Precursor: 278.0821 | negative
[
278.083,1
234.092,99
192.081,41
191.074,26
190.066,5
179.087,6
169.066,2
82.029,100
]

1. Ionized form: [M-H]-
2. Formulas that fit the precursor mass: C17H13NO3 (-0.6 ppm), C9H15ClFN5O2 (-1.6 ppm), C9H17F4NO2S (-8.0 ppm); 32 CHNOPSFCl formulas within 10 ppm
3. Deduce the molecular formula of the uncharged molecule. C17H13NO3
4. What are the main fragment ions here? 234.092 C16H12NO-, 192.081 C14H10N-, 190.066 C14H8N-, 82.029 C4H4NO-
5. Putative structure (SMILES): Cc1onc(-c2ccc(-c3ccccc3)cc2)c1C(=O)O
6. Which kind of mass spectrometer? Bruker timsTOF Pro 2
7. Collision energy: stepped 20/40/60 eV
8. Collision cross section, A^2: 256.6
